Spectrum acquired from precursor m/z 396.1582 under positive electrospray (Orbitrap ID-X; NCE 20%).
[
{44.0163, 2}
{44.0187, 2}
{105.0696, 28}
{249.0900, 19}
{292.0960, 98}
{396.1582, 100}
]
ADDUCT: [M+H]+
FORMULA: C21H22ClN5O
SMILES: CC(NC(=O)N1CCn2c(Cc3ccccc3Cl)nnc2C1)c1ccccc1
